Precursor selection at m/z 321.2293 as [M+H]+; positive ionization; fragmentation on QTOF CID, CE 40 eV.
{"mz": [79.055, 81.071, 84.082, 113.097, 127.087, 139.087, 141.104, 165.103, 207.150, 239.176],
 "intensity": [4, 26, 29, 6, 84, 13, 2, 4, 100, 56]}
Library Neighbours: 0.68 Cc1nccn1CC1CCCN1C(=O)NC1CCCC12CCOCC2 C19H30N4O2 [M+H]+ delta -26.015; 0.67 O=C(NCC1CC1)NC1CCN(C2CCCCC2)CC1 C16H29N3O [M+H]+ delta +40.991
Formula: C17H28N4O2
Fragments: 239.176 C13H23N2O2+, 207.150 C12H19N2O+, 139.087 C7H11N2O+, 127.087 C6H11N2O+, 113.097 C7H13O+, 84.082 C5H10N+, 81.071 C6H9+, 79.055 C6H7+
Rdbe: 6
Smiles: COC1CCCCC1NC(=O)N1CCCC1Cn1ccnc1C
